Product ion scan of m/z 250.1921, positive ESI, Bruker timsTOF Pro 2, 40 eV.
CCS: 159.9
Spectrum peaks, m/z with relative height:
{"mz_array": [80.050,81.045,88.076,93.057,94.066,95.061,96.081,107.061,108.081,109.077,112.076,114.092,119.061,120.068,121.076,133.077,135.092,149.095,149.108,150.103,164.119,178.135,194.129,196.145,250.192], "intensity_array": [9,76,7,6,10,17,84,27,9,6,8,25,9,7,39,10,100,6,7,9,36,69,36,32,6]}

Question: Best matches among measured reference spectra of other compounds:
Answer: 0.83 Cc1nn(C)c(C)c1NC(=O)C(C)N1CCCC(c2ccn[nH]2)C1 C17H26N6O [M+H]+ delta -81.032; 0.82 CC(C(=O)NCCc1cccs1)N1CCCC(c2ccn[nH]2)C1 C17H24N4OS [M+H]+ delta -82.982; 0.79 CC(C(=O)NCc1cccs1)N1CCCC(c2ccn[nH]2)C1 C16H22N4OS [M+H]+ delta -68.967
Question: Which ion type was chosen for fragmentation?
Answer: [M+H]+
Question: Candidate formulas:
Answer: C11H24FN3O2 (-1.7 ppm), C14H23N3O (+2.9 ppm), C12H28NO2P (-3.8 ppm), C13H28ClNO (-4.5 ppm), C7H20FN9 (+9.0 ppm)
Question: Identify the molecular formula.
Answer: C14H23N3O
Question: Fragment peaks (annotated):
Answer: 178.135 C10H16N3+; 135.092 C8H11N2+; 121.076 C7H9N2+; 96.081 C6H10N+; 81.045 C4H5N2+
Question: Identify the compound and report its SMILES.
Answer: c1cc(C2CCCN(CCOCC3CC3)C2)[nH]n1
